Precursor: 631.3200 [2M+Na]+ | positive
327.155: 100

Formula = C14H20N6O2
Precursor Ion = C28H40N12NaO4+
Instrument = Bruker timsTOF Pro 2
Collision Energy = 40 eV
Ccs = 238.4
